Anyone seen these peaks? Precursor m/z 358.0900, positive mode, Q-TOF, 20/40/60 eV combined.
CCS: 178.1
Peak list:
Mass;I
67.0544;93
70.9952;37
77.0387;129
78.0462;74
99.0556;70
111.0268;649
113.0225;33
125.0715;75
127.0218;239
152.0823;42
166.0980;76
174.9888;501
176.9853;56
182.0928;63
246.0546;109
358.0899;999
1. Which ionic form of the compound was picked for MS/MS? [M+H]+
2. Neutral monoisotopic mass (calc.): 357.0817
3. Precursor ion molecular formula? C14H20N3O4S2+
4. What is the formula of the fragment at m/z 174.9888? C6H7O2S2+
5. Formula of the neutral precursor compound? C14H19N3O4S2
6. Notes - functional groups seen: sulfonamide, morpholine, thiophene
7. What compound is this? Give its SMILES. CCc1nnc(C2CN(S(=O)(=O)c3cc(C)sc3C)CCO2)o1
